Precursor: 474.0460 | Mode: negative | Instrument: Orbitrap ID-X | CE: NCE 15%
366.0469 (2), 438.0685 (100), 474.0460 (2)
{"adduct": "[M+Cl]-", "formula": "C22H18ClN3O3S", "smiles": "CC(Oc1cccc(Cl)c1)C(=O)Nc1ccc2c(c1)Sc1ncccc1C(=O)N2C"}
